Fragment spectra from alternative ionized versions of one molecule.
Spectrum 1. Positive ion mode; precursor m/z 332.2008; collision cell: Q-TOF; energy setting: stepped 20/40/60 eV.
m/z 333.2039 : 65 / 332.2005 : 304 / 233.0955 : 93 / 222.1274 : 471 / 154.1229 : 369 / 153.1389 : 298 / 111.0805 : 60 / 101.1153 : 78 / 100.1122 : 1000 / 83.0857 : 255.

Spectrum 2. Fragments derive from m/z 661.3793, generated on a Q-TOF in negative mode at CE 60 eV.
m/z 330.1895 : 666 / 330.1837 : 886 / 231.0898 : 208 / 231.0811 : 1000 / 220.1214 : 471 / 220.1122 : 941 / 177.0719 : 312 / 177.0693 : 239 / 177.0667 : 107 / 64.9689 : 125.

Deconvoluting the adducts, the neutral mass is 331.1935 from 332.2008 as [M+H]+; 331.1933 from 661.3793 as [2M-H]-.
{"formula": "C15H29N3O3S", "fragments": "from the [2M-H]- precursor, 231.0811 C9H15N2O3S-, 220.1122 C8H18N3O2S-, 177.0693 C6H13N2O2S-, 64.9689 HO2S-", "smiles": "O=C(CC1CCCC1)NCCNS(=O)(=O)N1CCCC(C)C1"}
